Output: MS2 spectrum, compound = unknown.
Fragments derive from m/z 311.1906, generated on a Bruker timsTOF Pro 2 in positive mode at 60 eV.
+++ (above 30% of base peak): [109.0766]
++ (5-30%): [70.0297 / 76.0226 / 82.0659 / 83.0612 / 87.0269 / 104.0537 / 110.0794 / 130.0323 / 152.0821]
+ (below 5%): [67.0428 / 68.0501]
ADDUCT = [M+H]+
FORMULA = C15H26N4OS
GROUPS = urea, thioether, pyrazole
SMILES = c1c(C(C)NC(=O)N2CCSCC2)c(C)nn1C(C)(C)C
